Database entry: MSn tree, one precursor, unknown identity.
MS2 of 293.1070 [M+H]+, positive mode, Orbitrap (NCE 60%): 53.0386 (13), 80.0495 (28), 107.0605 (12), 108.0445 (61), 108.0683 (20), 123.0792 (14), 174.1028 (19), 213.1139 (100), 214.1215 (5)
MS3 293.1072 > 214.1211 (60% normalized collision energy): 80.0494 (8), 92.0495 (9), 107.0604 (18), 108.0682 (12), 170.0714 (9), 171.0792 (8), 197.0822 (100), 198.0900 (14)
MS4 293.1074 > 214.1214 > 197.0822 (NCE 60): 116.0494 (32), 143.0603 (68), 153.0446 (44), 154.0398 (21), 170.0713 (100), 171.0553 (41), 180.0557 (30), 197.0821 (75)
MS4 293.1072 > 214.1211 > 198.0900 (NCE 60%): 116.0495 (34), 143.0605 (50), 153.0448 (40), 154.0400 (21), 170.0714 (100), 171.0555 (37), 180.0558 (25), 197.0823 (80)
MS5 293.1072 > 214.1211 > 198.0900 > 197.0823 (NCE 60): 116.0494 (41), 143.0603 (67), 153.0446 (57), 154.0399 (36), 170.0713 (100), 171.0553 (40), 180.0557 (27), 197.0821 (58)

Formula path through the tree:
C13H17N4O2S+ -(CH3O2S)-> C12H14N4+ -(CH5)-> C11H9N4+
C13H17N4O2S+ -(CH3O2S)-> C12H14N4+ -(CH4)-> C11H10N4+ -(H)-> C11H9N4+
1. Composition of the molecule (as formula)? C13H16N4O2S
2. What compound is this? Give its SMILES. c1(NCc2ccc(S(C)(=O)=O)nc2)cc(CC)ncn1
